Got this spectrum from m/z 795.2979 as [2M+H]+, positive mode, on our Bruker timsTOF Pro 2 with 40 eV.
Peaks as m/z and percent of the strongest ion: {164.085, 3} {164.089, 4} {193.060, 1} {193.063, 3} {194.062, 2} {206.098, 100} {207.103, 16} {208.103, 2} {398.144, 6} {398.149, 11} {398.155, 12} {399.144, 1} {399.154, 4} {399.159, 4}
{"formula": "C21H20FN3O4", "smiles": "CC(=O)N1CCC(NC(=O)c2cccc3c2oc(=O)n3C)c2ccc(F)cc2C1"}
